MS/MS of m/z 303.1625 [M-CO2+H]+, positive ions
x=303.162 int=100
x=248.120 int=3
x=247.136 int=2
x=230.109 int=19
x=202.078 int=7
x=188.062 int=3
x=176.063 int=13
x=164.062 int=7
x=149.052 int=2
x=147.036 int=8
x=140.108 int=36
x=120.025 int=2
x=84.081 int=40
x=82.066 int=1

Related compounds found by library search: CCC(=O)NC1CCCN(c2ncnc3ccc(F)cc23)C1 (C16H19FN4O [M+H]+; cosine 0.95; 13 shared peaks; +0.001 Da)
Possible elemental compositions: C18H23N2O3P (+1.2 ppm), C17H22N4O2S (-3.7 ppm), C12H28ClN2O5P (+7.6 ppm); 70 CHNOPSFCl formulas within 10 ppm
Q: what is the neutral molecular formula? C17H22N4O2S
Fragmentation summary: 84.081 C5H10N+
2D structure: CSc1ccc(CNC(=O)N2CCN(Cc3ccon3)CC2)cc1
Which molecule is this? N-{[4-(methylsulfanyl)phenyl]methyl}-4-[(1,2-oxazol-3-yl)methyl]piperazine-1-carboxamide
MS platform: Bruker timsTOF Pro 2
CE: 20/40/60 eV combined
CCS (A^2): 167.4
